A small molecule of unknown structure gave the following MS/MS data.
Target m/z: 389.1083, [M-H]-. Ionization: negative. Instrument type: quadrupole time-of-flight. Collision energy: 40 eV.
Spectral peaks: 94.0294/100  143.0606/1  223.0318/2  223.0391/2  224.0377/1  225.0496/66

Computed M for [M-H]-: 389.1083 + 1.0073 = 390.1156
Mass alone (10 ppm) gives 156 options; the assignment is C21H18N4O2S, error +1.4 ppm, RDBE 15.
Main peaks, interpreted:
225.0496 C13H9N2S-, loss of C8H8N2O2
94.0294 C5H4NO-, loss of C16H13N3OS
The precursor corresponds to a C21H18N4O2S species with structure O=C(NCCn1ccccc1=O)c1cn(-c2ccccc2)nc1-c1cccs1.
